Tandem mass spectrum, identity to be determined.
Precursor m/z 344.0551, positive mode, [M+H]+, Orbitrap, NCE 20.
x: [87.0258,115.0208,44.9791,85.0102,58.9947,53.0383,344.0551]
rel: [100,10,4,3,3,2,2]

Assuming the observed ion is [M+H]+, M is 344.0551 - 1.0073 = 343.0478 Da.
Elemental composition C15H12F3NO3S (-3.4 ppm, RDBE 9), picked from 56 formulas within 5 ppm.
Proposed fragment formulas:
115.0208 C5H7OS+, loss of C10H6F3NO2
87.0258 C4H7S+, loss of C11H6F3NO3
85.0102 C4H5S+, loss of C11H8F3NO3
44.9791 CHS+, loss of C14H12F3NO3
Annotated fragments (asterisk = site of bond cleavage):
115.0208 *C(=O)C1(SC)CC1
87.0258 *C1(SC)CC1
85.0102 *C1(SC)CC1
Candidate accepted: CSC1(C(=O)Nc2ccc3oc(C(F)(F)F)cc(=O)c3c2)CC1, C15H12F3NO3S.
